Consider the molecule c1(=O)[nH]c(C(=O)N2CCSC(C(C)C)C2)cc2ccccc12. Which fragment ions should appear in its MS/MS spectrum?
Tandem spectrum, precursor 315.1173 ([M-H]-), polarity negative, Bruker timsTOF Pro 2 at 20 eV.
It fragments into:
144.046	7	C9H6NO-
213.067	52	C12H9N2O2-
255.115	100	C15H15N2O2-
315.119	8	C17H19N2O2S-
CCS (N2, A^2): 174.5
